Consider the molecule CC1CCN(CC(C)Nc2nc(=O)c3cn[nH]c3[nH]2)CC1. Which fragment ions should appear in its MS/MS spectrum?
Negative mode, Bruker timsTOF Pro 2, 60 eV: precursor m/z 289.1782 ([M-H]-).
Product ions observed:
(65.999, 9)  (94.029, 7)  (106.029, 47)  (108.020, 10)  (133.016, 100)  (150.045, 18)  (176.058, 16)  (180.151, 4)
Ion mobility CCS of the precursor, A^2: 176.6
